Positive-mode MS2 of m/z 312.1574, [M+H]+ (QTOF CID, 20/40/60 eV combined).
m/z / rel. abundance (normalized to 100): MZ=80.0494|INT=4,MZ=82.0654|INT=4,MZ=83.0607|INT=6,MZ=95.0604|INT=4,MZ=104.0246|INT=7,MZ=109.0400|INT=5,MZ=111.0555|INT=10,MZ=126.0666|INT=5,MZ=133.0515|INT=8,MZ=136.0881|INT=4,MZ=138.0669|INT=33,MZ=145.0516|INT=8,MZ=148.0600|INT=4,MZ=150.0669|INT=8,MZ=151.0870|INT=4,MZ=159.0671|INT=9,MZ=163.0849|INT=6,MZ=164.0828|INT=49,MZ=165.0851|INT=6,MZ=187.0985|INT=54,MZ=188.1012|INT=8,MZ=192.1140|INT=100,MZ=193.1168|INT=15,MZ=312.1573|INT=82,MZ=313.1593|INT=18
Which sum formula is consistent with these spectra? C15H17N7O
Candidate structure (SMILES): Cn1ccnc(N2CCCC(Nc3cnc(C#N)cn3)C2)c1=O
